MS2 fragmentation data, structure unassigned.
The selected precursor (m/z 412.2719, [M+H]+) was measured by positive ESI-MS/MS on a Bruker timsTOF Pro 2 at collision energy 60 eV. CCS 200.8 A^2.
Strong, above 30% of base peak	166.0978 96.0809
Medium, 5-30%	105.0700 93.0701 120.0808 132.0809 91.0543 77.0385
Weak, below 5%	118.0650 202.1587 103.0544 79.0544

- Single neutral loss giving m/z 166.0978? C15H22N2O
- Which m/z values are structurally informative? 91.0543 = benzyl/tropylium; 77.0385 = phenyl
- Write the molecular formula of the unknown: C23H33N5O2
- Any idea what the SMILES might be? CC1CCCN(Cc2ccccc2CNC(=O)Cn2nc3n(c2=O)CCCCC3)C1
